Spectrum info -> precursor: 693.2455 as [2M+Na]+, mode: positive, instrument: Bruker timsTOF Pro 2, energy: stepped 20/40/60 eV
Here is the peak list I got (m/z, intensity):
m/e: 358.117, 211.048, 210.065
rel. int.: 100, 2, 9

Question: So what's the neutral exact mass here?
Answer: 335.1270
Question: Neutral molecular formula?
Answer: C19H17N3O3
Question: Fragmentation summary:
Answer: 358.117 C19H17N3NaO3+; 210.065 C10H9N3NaO+
Question: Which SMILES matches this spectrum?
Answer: O=C(O)CC(NC(=O)c1ccn(-c2ccccc2)n1)c1ccccc1
